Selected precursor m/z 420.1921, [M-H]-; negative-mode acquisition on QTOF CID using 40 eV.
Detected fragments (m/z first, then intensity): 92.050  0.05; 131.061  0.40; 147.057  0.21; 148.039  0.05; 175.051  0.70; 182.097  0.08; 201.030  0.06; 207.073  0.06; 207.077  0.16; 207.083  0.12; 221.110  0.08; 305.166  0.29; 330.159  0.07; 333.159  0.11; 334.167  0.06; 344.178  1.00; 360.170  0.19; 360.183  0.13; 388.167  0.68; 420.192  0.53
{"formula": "C24H27N3O4", "smiles": "COC(=O)CNC(=O)c1cccc(NC(=O)C2C3CC2CN(Cc2ccccc2)C3)c1"}
